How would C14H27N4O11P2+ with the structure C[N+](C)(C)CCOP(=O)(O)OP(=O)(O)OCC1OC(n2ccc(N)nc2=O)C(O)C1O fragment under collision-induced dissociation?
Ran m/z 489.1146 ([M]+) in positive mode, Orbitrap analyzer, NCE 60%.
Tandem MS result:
184.073   100% C5H15NO4P+; 125.000   8% C2H6O4P+; 112.050   3% C4H6N3O+; 104.107   3% C5H14NO+; 86.096   18% C5H12N+
60.081   4% C3H10N+
